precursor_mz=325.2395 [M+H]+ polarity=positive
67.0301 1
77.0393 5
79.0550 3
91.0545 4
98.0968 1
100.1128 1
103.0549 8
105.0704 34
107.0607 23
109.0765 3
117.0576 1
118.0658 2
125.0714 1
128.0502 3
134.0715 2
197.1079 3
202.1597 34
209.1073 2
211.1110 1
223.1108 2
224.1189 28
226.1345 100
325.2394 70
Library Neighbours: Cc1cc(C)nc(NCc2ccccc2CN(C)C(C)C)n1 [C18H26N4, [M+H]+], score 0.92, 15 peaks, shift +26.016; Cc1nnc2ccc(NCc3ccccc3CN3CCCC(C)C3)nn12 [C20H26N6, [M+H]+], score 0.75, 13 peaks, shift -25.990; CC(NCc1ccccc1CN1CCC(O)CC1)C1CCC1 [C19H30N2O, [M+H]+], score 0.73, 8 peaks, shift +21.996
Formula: C20H28N4
Groups: tertiary amine; benzene ring; pyrimidine
Smiles: Cc1cc(C)nc(NCc2ccccc2CN2CCCCCC2)n1
Instrument: Bruker timsTOF Pro 2
Collision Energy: 20/40/60 eV combined
Ccs: 176.5
